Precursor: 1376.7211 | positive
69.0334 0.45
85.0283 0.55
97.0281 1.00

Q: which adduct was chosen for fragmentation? [M+NH4]+. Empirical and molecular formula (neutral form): C67H106O28. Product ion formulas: 97.0281 C5H5O2+, 85.0283 C4H5O2+, 69.0334 C4H5O+. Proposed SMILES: OC1C(OC2C(OC3C(OC4CCC5(C)C(CCC6(C)C5CC=C5C7CC(C)(C)C(OC(=O)C(C)=CCCC(C)(O)C=C)CC7(C(=O)O)CCC56C)C4(C)C)OC(COC4OCC(O)C(O)C4O)C(O)C3OC3OCC(O)C(O)C3O)OC(CO)C(O)C2O)OCC(O)C1O. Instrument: Orbitrap ID-X. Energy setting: NCE 60%.
